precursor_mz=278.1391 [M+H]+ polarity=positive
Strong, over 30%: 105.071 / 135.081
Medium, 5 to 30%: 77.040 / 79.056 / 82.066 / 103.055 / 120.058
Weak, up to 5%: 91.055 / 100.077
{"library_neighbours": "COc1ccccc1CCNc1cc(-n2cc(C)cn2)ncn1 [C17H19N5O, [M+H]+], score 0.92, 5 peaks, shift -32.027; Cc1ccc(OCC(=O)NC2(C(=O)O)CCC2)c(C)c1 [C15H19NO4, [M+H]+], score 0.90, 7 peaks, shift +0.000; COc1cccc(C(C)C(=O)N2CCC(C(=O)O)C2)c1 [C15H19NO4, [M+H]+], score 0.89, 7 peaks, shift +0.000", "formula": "C15H19NO4", "fragments": "135.081 C9H11O+, 105.071 C8H9+, 103.055 C8H7+", "diagnostic_ions": "77.040 = phenyl", "name": "1-[2-(2-ethylphenoxy)acetamido]cyclobutane-1-carboxylic acid", "smiles": "CCc1ccccc1OCC(=O)NC1(C(=O)O)CCC1", "instrument": "Bruker timsTOF Pro 2", "collision_energy": "40 eV", "ccs": "164.4"}
